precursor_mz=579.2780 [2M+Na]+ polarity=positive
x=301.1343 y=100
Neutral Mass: 278.1442
Formula: C12H20F2N2O3
Instrument: Bruker timsTOF Pro 2
Collision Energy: 20 eV
Ccs: 231.9
